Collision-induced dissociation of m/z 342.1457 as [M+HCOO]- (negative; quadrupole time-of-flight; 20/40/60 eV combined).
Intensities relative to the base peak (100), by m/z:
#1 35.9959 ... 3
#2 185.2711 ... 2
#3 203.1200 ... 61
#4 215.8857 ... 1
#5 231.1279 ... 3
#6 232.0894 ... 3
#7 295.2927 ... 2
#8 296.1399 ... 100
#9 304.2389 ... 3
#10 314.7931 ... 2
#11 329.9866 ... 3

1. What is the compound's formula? C17H19N3O2
2. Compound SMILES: O=C(NC1CCN(C(=O)c2cc[nH]c2)CC1)c1ccccc1
